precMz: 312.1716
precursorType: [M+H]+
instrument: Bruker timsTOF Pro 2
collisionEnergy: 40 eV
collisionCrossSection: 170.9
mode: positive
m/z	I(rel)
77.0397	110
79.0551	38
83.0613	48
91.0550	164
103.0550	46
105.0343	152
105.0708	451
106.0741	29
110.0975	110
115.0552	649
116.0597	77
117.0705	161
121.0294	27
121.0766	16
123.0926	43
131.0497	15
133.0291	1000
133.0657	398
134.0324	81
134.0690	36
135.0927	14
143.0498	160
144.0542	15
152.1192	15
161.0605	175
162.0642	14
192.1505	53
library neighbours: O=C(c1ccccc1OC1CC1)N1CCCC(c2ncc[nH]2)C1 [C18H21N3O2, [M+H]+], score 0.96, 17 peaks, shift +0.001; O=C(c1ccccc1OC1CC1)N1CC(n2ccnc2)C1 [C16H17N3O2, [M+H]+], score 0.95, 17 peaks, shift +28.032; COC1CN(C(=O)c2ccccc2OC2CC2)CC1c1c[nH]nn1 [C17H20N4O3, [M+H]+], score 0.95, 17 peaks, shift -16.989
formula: C18H21N3O2
precursor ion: C18H22N3O2+
fragments: 161.0605 C10H9O2+, 133.0657 C9H9O+, 133.0291 C8H5O2+, 115.0552 C9H7+, 105.0708 C8H9+
diagnostic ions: 105.0343 = benzoyl; 77.0397 = phenyl
groups: amide; benzene ring; pyrrolidine; imidazole
smiles: Cn1ccnc1C1CCN(C(=O)c2ccccc2OC2CC2)C1
